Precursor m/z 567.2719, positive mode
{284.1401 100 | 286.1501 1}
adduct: [2M+H]+
neutral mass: 283.1321
formula: C16H17N3O2
instrument: Bruker timsTOF Pro 2
collision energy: 20 eV
ccs: 223.5
